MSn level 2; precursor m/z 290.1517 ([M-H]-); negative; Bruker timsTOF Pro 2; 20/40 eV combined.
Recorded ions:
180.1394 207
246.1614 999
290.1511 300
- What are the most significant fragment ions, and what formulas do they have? 246.1614 C14H20N3O-, 180.1394 C11H18NO-
- Fragment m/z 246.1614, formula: C14H20N3O-
- Can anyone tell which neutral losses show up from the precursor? CO2 (carbon dioxide) to 246.1614
- Neutral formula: C15H21N3O3
- Moieties: carboxylic acid; amide; pyrrolidine; pyrazole
- Tentative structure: O=C(O)c1cnn(CC(=O)N2CC3CCCCCC3C2)c1
